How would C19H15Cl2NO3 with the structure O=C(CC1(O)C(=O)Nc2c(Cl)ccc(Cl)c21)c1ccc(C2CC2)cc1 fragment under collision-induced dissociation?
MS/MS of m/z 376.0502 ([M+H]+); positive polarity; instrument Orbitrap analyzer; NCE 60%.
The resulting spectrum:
high, above 30% of base peak: 145.065 [C10H9O+] 115.054 [C9H7+] | mid, 5-30%: 91.054 [C7H7+] 135.080 [C9H11O+] | low, below 5%: 116.062 [C9H8+] 117.070 [C9H9+]
